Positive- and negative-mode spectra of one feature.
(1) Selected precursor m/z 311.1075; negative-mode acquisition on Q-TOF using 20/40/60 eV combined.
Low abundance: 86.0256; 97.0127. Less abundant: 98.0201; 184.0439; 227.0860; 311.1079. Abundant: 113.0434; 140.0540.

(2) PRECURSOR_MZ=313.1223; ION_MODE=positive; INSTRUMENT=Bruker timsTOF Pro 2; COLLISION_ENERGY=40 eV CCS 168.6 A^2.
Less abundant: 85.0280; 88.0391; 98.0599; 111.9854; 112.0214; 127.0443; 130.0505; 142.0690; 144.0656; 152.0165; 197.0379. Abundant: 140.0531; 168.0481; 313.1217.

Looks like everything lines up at 312.1148 from 311.1075 as [M-H]-, 312.1150 from 313.1223 as [M+H]+ neutral.
MolecularFormula: C14H20N2O4S. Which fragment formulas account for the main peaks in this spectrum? from the [M+H]+ precursor, 168.0481 C8H10NOS+; 144.0656 C6H10NO3+; 140.0531 C7H10NS+; 111.9854 C4H2NOS+; 88.0391 C3H6NO2+. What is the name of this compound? 2-[4-(4-tert-butyl-1,3-thiazole-5-carbonyl)morpholin-2-yl]acetic acid. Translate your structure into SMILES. CC(C)(C)c1ncsc1C(=O)N1CCOC(CC(=O)O)C1.
